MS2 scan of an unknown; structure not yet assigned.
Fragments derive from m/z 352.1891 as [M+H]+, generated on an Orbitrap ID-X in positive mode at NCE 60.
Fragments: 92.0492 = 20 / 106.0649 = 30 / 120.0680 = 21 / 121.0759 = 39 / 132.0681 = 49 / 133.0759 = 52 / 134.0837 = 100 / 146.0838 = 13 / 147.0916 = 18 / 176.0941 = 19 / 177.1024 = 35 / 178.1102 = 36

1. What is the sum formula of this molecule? C18H21N7O
2. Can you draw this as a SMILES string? Cc1cnn(-c2cc(NCc3ccnc(N4CCOCC4)c3)ncn2)c1
